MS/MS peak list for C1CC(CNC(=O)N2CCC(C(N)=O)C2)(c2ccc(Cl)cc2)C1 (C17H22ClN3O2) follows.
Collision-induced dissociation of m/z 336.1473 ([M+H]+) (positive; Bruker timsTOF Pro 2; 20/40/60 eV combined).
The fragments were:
(70.065,18%) C4H8N+|(86.060,25%) C4H8NO+|(98.060,94%) C5H8NO+|(115.087,100%) C5H11N2O+|(124.040,24%) C6H6NO2+|
(125.016,25%) C7H6Cl+|(141.066,43%) C6H9N2O2+|(336.148,51%) C17H23ClN3O2+
